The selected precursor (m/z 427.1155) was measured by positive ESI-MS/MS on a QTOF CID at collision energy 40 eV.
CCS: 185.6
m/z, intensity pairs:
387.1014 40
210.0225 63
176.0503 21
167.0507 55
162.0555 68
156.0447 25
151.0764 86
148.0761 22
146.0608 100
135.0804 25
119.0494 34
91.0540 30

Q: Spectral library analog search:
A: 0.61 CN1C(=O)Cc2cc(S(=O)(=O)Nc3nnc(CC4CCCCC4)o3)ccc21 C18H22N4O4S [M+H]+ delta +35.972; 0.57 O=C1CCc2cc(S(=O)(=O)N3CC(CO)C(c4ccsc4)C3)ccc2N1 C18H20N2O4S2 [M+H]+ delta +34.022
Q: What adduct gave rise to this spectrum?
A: [M+H]+
Q: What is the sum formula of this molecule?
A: C19H20F2N2O5S
Q: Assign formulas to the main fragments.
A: 167.0507 C9H8FO2+; 148.0761 C9H10NO+; 135.0804 C9H11O+; 119.0494 C8H7O+; 91.0540 C7H7+
Q: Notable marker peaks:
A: 91.0540 = benzyl/tropylium
Q: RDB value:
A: 10
Q: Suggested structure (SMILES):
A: COc1cc(CCNS(=O)(=O)c2ccc3c(c2)CCC(=O)N3)ccc1OC(F)F
Q: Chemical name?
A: N-{2-[4-(difluoromethoxy)-3-methoxyphenyl]ethyl}-2-oxo-1,2,3,4-tetrahydroquinoline-6-sulfonamide
